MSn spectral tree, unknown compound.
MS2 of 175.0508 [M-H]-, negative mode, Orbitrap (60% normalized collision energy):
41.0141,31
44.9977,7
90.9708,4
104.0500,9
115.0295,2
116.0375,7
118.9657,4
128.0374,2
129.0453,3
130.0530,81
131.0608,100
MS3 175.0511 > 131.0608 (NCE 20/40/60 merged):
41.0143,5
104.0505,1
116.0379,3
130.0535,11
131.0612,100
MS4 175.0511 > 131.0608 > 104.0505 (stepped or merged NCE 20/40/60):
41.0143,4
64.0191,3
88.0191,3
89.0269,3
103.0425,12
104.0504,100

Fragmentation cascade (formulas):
C9H7N2O2- -(CO2)-> C8H7N2- -(CHN)-> C7H6N-
FORMULA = C9H8N2O2
SMILES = C(=O)(O)c1cc(C)cc2cn[nH]c12
NAME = 5-methyl-1H-indazole-7-carboxylic acid
